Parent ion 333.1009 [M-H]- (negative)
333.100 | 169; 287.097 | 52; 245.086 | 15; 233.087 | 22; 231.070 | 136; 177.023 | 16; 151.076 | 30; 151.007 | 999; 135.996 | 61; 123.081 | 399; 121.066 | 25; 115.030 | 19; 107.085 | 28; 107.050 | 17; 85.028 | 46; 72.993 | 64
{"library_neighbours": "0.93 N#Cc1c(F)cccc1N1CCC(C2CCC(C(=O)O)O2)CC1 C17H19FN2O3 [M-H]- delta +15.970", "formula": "C17H19ClN2O3", "fragments": "231.070 C13H12ClN2-; 151.007 C7H4ClN2-; 135.996 C7H3ClN-; 123.081 C8H11O-; 72.993 C2HO3-", "groups": "carboxylic acid, aniline nitrogen, nitrile, benzene ring, piperidine, aryl chloride", "smiles": "N#Cc1cc(Cl)ccc1N1CCC(C2CCC(C(=O)O)O2)CC1", "instrument": "Bruker timsTOF Pro 2", "collision_energy": "40 eV", "ccs": "191.4"}
